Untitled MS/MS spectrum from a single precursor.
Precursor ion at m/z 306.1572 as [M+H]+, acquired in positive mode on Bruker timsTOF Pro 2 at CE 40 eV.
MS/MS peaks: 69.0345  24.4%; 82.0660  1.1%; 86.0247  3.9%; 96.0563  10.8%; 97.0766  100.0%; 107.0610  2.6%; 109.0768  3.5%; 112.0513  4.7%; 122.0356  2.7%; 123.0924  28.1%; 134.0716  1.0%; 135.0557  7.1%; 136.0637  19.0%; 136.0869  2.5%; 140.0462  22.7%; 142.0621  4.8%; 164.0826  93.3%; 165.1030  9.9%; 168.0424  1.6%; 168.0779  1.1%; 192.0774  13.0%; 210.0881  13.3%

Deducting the [M+H]+ adduct from the precursor gives 306.1572 - 1.0073 = 305.1499 Da.
Entry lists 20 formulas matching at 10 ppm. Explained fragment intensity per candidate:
C14H19N5O3 +3.7 ppm, 100%
C12H16FN9 -4.4 ppm, 88%
C9H17F2N9O -8.2 ppm, 96%
C19H19N3O -9.5 ppm, 84%
C14H19N5O3 explains the most fragment signal, so it is taken as the formula (+3.7 ppm, 8 rings plus double bonds).
Can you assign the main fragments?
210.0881 C9H12N3O3+, loss of C5H8N2
192.0774 C9H10N3O2+, loss of C5H10N2O
165.1030 C9H13N2O+, loss of C5H7N3O2
164.0826 C8H10N3O+, loss of C6H10N2O2
140.0462 C5H6N3O2+, loss of C9H14N2O
123.0924 C7H11N2+, loss of C7H9N3O3
97.0766 C5H9N2+, loss of C9H11N3O3
96.0563 C4H6N3+, loss of C10H14N2O3
69.0345 C4H5O+, loss of C10H15N5O2
Cleavage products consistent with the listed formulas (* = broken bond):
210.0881 *C(C)CC(=O)Nc1cnn(CC(=O)O)c1
192.0774 *C(=O)Cn1cc(NC(=O)CC(*)C)cn1
165.1030 *C(=O)CC(C)n1nc(C)cc1C
140.0462 *Nc1cnn(CC(=O)O)c1
Compound: Cc1cc(C)n(C(C)CC(=O)Nc2cnn(CC(=O)O)c2)n1; Formula: C14H19N5O3
